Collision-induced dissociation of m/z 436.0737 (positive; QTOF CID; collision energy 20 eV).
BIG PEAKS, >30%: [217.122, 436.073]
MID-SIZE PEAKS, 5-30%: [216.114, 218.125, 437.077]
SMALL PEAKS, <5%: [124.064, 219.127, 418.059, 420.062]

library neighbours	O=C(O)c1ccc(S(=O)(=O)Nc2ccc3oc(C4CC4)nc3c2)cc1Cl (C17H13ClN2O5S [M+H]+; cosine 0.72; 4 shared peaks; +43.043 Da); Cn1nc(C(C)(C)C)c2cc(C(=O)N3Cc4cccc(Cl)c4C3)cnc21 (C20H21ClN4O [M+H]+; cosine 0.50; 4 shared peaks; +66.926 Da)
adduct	[M+H]+
candidate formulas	C19H18ClN3O5S (+2.0 ppm), C16H16ClF2N3O7 (+4.5 ppm), C15H28Cl2NO3PS2 (+9.0 ppm); 304 CHNOPSFCl formulas within 10 ppm
formula	C19H18ClN3O5S
precursor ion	C19H19ClN3O5S+
smiles	Cc1c(N(C)S(=O)(=O)c2ccc(Cl)c(C(=O)O)c2)c(=O)n(-c2ccccc2)n1C
